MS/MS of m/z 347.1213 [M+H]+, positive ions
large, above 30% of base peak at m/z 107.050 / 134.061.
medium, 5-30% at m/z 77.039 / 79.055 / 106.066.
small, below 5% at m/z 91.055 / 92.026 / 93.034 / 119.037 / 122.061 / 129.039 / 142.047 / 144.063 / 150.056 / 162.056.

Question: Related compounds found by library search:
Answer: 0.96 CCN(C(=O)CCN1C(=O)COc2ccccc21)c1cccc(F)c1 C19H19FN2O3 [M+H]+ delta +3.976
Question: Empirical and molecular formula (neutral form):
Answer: C18H16F2N2O3
Question: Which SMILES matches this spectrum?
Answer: Fc1cccc(F)c1N(C)C(=O)CCN1C(=O)COc2ccccc21
Question: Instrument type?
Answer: Bruker timsTOF Pro 2
Question: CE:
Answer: 60 eV
Question: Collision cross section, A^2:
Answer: 174.8
